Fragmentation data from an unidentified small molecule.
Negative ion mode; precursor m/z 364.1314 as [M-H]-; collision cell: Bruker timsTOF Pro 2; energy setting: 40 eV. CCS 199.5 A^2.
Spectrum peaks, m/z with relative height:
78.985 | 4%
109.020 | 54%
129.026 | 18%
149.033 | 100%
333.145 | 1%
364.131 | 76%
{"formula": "C15H22F3N3O2S", "name": "1-(2,2,2-trifluoroethyl)-N-{1,7,7-trimethylbicyclo[2.2.1]heptan-2-yl}-1H-pyrazole-4-sulfonamide", "smiles": "CC1(C)C2CCC1(C)C(NS(=O)(=O)c1cnn(CC(F)(F)F)c1)C2"}
